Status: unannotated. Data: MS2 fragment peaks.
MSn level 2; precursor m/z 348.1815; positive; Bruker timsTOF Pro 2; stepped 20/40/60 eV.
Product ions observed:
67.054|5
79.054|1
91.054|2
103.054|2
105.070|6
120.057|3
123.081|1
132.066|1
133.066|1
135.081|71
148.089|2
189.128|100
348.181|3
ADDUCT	[M+H]+
FORMULA	C19H25NO5
SMILES	C1CCCC1(C(=O)N1CCOC(C(=O)O)C1)c1ccc(C)c(OC)c1
NAME	4-[1-(3-methoxy-4-methylphenyl)cyclopentanecarbonyl]morpholine-2-carboxylic acid
